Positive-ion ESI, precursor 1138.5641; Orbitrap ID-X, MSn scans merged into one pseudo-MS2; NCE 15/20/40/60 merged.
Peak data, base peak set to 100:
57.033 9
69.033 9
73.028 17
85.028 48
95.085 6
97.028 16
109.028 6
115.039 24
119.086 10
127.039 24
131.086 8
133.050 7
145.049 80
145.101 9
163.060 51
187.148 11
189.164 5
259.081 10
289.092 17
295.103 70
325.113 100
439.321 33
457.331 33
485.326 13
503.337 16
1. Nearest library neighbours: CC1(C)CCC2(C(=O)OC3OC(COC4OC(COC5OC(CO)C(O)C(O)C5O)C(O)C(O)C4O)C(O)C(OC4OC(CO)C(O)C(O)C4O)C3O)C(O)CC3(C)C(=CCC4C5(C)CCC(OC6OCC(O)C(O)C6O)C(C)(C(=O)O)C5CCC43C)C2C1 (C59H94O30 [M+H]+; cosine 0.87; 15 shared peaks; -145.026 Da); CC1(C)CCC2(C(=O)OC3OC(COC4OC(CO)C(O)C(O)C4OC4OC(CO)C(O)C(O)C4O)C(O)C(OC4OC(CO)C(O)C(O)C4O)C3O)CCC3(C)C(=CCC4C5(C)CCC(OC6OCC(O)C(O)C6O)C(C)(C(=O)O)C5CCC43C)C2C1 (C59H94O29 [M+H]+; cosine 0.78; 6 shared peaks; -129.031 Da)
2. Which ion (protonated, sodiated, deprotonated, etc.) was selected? [M+NH4]+
3. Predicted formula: C53H84O25
4. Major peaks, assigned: 163.060 C6H11O5+; 145.049 C6H9O4+; 85.028 C4H5O2+
5. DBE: 12
6. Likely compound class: Prenol lipids / Terpene glycosides
7. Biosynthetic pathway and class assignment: Terpenoids > Triterpenoids
8. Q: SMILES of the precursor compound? CC1(C)CCC2(C(=O)OC3OC(COC4OC(CO)C(O)C(O)C4O)C(O)C(OC4OC(CO)C(O)C(O)C4O)C3O)C(O)CC3(C)C(=CCC4C5(C)CCC(OC6OCC(O)C(O)C6O)C(C)(C(=O)O)C5CCC43C)C2C1
9. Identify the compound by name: Saponarioside G
10. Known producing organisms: Saponaria officinalis
